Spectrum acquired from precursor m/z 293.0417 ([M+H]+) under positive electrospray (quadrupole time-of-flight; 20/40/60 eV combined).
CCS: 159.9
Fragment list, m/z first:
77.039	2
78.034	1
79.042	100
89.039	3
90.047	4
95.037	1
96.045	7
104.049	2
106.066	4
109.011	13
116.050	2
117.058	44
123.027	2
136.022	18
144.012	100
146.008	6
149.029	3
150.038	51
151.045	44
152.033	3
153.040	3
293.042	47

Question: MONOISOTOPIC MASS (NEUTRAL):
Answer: 292.0340
Question: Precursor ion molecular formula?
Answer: C13H13N2O2S2+
Question: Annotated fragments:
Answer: 151.045 C8H9NS+, 150.038 C8H8NS+, 144.012 C5H6NO2S+, 117.058 C8H7N+, 79.042 C5H5N+
Question: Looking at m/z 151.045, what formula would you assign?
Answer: C8H9NS+
Question: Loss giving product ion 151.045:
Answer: C5H4NO2S
Question: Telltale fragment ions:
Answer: 77.039 = phenyl
Question: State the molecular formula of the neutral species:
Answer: C13H12N2O2S2
Question: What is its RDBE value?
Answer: 9
Question: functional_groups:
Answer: aniline nitrogen, sulfonamide, thioether, benzene ring, pyridine
Question: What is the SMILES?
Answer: O=S(=O)(c1cccnc1)N1CCSc2ccccc21
